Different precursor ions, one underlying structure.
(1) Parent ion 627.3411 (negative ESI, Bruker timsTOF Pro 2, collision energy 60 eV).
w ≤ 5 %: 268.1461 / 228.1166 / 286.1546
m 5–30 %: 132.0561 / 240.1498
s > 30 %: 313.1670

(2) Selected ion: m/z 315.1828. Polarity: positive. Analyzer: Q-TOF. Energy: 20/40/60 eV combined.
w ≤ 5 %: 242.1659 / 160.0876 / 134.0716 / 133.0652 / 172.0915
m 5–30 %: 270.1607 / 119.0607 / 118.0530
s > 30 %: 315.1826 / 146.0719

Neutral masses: 314.1742 from 627.3411 as [2M-H]-; 314.1755 from 315.1828 as [M+H]+.
Question: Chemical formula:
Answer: C17H22N4O2
Question: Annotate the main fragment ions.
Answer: from the [2M-H]- precursor, 313.1670 C17H21N4O2-; 268.1461 C16H18N3O-; 240.1498 C15H18N3-; 132.0561 C7H6N3-
Question: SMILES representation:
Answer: NC(=O)C1CCC(C2CCN(c3nc4ccccc4[nH]3)CC2)O1
